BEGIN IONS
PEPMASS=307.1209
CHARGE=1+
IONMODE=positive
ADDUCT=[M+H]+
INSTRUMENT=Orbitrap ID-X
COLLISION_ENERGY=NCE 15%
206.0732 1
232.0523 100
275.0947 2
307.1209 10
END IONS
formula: C16H19ClN2O2
smiles: CCn1cc(-c2ccc(Cl)cc2)cc1C(=O)NCCOC
